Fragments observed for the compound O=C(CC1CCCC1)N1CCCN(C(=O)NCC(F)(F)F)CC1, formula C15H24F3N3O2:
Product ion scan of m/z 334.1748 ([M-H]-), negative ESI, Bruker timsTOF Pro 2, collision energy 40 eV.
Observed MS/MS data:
strong (>30%): 126.0927
medium (5-30%): 70.0660 103.9943 103.9969
weak (<5%): 103.9997 152.1080 209.1675
